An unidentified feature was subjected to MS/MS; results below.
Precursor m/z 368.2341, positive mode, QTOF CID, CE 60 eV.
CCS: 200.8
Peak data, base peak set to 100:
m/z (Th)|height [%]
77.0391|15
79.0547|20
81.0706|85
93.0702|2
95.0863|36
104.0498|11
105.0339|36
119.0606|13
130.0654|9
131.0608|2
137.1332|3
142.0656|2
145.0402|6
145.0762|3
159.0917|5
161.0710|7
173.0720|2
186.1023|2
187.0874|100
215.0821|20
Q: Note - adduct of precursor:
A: [M+H]+
Q: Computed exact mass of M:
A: 367.2260
Q: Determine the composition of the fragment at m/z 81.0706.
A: C6H9+
Q: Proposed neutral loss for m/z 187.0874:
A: C11H19NO
Q: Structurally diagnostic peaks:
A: 77.0391 = phenyl
Q: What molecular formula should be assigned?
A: C22H29N3O2
Q: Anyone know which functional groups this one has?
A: amide; benzene ring
Q: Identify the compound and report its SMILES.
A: CC1(C)C2CCC1(C)C(NC(=O)CCCc1nnc(-c3ccccc3)o1)C2
